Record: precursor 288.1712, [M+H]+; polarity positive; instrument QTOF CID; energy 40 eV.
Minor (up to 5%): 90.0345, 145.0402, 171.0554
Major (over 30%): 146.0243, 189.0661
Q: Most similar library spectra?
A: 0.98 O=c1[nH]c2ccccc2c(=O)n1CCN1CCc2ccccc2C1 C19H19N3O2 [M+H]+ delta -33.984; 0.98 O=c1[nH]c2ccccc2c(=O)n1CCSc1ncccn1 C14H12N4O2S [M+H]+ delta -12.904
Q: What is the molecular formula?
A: C16H21N3O2
Q: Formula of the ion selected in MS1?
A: C16H22N3O2+
Q: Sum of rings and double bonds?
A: 8
Q: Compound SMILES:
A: CC(CNc1nc2ccccc2c(=O)n1CCO)C1CC1
